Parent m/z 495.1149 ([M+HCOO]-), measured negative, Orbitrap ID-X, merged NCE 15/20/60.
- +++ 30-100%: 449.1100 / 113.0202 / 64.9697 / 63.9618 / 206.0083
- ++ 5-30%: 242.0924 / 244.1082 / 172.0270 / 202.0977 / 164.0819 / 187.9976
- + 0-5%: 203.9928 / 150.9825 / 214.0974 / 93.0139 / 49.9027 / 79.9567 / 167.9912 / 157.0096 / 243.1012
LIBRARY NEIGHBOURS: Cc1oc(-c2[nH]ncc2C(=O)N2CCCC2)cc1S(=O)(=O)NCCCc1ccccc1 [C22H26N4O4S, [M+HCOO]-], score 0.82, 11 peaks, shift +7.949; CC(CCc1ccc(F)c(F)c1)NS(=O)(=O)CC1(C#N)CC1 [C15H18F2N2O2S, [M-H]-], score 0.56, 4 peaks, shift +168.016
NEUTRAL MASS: 450.1173
CANDIDATE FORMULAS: C20H20F2N4O4S (-1.4 ppm), C16H29Cl2FN2O5S (+1.9 ppm), C12H27N4O10PS (-4.1 ppm); 167 CHNOPSFCl formulas within 5 ppm
FORMULA: C20H20F2N4O4S
FRAGMENTS: 449.1100 C20H19F2N4O4S-; 64.9697 HO2S-; 63.9618 O2S-
NEUTRAL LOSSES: CH2O2 (formic acid from the adduct) to 449.1100
GROUPS: amide; sulfonamide; benzene ring; pyrrolidine; furan; pyrazole; aryl fluoride
SMILES: Cc1oc(-c2[nH]ncc2C(=O)N2CCCC2)cc1S(=O)(=O)NCc1cc(F)ccc1F
NAME: N-[(2,5-DIFLUOROPHENYL)METHYL]-2-METHYL-5-[4-(PYRROLIDINE-1-CARBONYL)-1H-PYRAZOL-5-YL]FURAN-3-SULFONAMIDE
